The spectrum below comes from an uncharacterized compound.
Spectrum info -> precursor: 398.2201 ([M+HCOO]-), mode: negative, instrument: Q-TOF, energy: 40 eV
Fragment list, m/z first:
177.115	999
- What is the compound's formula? C20H27N5O
- Tentative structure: N(c1cccnn1)C1CCN(C(=O)NC(C)CCc2ccccc2)CC1
